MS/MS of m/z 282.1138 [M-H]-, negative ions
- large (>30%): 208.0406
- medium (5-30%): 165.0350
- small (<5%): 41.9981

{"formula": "C14H18FNO4", "rdbe": "6", "groups": "carboxylic acid; carbamate; benzene ring; aryl fluoride", "smiles": "CC(C)(C)OC(=O)NC(Cc1ccccc1F)C(=O)O", "instrument": "Orbitrap ID-X", "collision_energy": "15% (normalized)"}
